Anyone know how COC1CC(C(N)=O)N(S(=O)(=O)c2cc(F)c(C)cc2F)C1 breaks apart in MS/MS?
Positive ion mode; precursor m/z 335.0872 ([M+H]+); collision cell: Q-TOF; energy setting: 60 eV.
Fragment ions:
Mz = [95.0305, 101.0213, 107.0297, 115.0364, 127.0361, 143.0310, 155.0420, 190.9979]
I = [9, 19, 14, 19, 100, 18, 5, 3]
